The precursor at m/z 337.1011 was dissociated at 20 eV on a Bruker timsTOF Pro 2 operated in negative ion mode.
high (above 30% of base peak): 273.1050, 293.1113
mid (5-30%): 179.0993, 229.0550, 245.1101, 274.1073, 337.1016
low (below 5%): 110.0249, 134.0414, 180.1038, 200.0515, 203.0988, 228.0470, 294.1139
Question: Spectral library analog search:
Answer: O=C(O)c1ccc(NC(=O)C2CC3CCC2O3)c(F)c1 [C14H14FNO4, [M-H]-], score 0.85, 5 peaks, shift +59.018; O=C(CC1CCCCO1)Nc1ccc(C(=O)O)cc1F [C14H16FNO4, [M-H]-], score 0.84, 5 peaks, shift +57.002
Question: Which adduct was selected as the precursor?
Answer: [M-H]-
Question: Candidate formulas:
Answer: C16H16F2N2O4 (+1.7 ppm), C12H21ClFN4O2P (+2.7 ppm), C27H14 (-3.5 ppm), C10H19ClN6O5 (-6.4 ppm); 80 CHNOPSFCl formulas within 10 ppm
Question: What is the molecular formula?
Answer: C16H16F2N2O4
Question: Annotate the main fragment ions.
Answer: 293.1113 C15H15F2N2O2-; 273.1050 C15H14FN2O2-; 179.0993 C10H12FN2-
Question: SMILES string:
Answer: CN(C)C(CNC(=O)c1cc(C(=O)O)co1)c1c(F)cccc1F
